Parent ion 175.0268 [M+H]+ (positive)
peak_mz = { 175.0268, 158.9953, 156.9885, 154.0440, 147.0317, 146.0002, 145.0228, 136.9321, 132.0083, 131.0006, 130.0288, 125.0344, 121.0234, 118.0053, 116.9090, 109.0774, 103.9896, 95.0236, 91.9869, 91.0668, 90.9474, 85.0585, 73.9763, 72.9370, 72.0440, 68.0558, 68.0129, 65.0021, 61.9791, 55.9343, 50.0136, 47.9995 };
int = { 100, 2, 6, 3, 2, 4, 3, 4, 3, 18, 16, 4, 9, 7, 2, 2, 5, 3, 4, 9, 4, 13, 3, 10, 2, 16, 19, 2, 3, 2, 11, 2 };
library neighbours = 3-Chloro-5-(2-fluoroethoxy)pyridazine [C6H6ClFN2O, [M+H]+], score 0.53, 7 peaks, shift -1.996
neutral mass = 174.0196
formula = C6H7ClN2O2
fragments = 131.0006 C4H4ClN2O+; 130.0288 C5H7ClN2+; 125.0344 C5H5N2O2+
smiles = COc1cc(Cl)nnc1OC
name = 6-CHLORO-3,4-DIMETHOXYPYRIDAZINE
instrument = Orbitrap ID-X, MSn scans merged into one pseudo-MS2
collision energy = stepped or merged NCE 20/40/45/60
